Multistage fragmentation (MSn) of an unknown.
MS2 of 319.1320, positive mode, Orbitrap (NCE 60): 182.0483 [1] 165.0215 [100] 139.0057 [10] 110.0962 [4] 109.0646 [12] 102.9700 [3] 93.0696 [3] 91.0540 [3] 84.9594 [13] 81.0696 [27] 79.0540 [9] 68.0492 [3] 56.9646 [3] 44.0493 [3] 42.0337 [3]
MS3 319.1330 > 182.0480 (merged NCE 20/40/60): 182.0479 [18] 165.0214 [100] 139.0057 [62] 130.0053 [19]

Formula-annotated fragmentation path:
C16H20ClN4O+ -(C8H11NO)-> C8H9ClN3+
adduct	[M+H]+
formula	C16H19ClN4O
smiles	O=C(NCc1cn2cc(Cl)ccc2n1)C1CC12CCNCC2
